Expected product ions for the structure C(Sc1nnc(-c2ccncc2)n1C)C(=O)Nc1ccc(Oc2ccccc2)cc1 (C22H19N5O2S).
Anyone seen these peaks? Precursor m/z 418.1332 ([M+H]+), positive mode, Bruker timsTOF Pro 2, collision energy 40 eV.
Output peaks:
105.046=53
132.056=66
133.054=29
192.047=29
193.055=49
205.055=29
233.050=100
418.133=22
Ion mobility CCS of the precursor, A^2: 212.3
